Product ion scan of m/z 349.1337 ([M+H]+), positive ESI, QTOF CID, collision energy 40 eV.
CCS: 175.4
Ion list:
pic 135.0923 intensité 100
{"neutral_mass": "348.1256", "candidate_formulas": "C16H20N4O3S (+2.3 ppm), C17H13FN8 (+4.9 ppm), C12H26ClFN2O4S (-6.2 ppm), C8H19ClF2N8O3 (+7.9 ppm); 86 CHNOPSFCl formulas within 10 ppm", "formula": "C16H20N4O3S", "smiles": "CN(Cc1cn2c(n1)CCCC2)S(=O)(=O)c1cccc(C(N)=O)c1"}
